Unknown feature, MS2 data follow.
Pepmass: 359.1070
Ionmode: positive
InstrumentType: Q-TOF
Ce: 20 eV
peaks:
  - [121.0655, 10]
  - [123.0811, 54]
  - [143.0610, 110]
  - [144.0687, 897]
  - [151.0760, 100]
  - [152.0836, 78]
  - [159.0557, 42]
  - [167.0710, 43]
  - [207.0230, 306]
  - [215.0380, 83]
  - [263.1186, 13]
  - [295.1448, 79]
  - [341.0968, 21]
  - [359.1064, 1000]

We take [M+H]+, so the intact neutral weighs 359.1070 - 1.0073 = 358.0997 Da.
formula_candidates=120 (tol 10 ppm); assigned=C18H18N2O4S; error=+2.8 ppm; rdbe=11
Going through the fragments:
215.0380 C9H11O4S+, loss of C9H8N2
152.0836 C9H12O2+, loss of C9H7N2O2S
151.0760 C9H11O2+, loss of C9H8N2O2S
144.0687 C9H8N2+, loss of C9H11O4S
143.0610 C9H7N2+, loss of C9H12O4S
123.0811 C8H11O+, loss of C10H8N2O3S
Best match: 2,5-dimethoxy-4-methyl-N-(quinolin-8-yl)benzene-1-sulfonamide (C18H18N2O4S), SMILES COc1cc(S(=O)(=O)Nc2cccc3cccnc23)c(OC)cc1C
